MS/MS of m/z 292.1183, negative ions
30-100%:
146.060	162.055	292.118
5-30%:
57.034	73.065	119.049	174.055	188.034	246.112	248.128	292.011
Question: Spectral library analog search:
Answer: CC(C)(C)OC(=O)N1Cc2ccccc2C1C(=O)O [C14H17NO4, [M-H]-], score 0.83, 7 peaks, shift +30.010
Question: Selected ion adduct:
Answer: [M-H]-
Question: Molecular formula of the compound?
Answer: C15H19NO5
Question: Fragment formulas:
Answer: 248.128 C14H18NO3-; 246.112 C14H16NO3-; 188.034 C10H6NO3-; 174.055 C10H8NO2-; 162.055 C9H8NO2-; 146.060 C9H8NO-; 73.065 C4H9O-; 57.034 C3H5O-
Question: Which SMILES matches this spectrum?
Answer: CC(C)(C)OC(=O)N1CCc2cc(O)ccc2C1C(=O)O
Question: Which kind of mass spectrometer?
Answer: Orbitrap ID-X
Question: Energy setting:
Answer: stepped or merged NCE 15/20/60
